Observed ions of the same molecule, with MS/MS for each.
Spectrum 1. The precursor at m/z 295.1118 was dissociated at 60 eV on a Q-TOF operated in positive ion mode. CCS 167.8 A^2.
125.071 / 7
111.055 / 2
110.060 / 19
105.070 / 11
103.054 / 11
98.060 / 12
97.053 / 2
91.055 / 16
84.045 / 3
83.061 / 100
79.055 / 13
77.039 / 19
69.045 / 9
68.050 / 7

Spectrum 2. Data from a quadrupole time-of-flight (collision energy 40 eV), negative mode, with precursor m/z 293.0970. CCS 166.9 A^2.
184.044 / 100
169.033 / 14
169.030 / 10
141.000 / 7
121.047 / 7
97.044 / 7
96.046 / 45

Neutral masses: 294.1045 from 295.1118 as [M+H]+, 294.1043 from 293.0970 as [M-H]-.
Q: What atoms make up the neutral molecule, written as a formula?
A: C14H18N2O3S
Q: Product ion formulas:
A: from the [M-H]- precursor, 184.044 C8H10NO2S-; 169.033 C8H9O2S-; 141.000 C6H5O2S-; 96.046 C5H6NO-
Q: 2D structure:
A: CCc1ccccc1S(=O)(=O)NCc1oc(C)nc1C
